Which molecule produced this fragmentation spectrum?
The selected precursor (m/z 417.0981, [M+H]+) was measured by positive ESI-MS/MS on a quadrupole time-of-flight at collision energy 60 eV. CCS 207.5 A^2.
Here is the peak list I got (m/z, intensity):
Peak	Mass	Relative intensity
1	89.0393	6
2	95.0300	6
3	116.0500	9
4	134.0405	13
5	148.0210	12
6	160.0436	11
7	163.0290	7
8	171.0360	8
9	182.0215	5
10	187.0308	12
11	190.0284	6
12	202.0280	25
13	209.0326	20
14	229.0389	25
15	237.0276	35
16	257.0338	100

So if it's [M+H]+, the molecule itself is 417.0981 - 1.0073 = 416.0908 Da.
Even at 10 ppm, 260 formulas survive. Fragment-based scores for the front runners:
C17H13F5N4O3 +0.1 ppm, 100%
C16H14FN8O3P -0.5 ppm, 100%
C15H10F2N10O3 +0.7 ppm, 100%
C13H12F4N10S +1.2 ppm, 100%
C20H12F4N4O2 +2.8 ppm, 100%
No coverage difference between C20H12F4N4O2 and C17H13F5N4O3 was observed; formula = C20H12F4N4O2 (+2.8 ppm, RDBE 15).
Which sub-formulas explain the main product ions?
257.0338 C11H5F4N2O+, loss of C9H8N2O
237.0276 C11H4F3N2O+, loss of C9H9FN2O
229.0389 C10H5F4N2+, loss of C10H8N2O2
209.0326 C10H4F3N2+, loss of C10H9FN2O2
187.0308 C10H4FN2O+, loss of C10H9F3N2O
160.0436 C9H5FN2+, loss of C11H8F3N2O2
116.0500 C8H6N+, loss of C12H7F4N3O2
Here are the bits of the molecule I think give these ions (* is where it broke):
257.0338 *C(=O)c1cnn(-c2ccc(F)cc2)c1C(F)(F)F
229.0389 *c1cnn(-c2ccc(F)cc2)c1C(F)(F)F
187.0308 *C(=O)c1cnn(-c2ccc(F)cc2)c1*
160.0436 *c1cnn(-c2ccc(F)cc2)c1*
It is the C20H12F4N4O2 compound drawn as O=C(Nc1ccc(-c2cnco2)cc1)c1cnn(-c2ccc(F)cc2)c1C(F)(F)F.
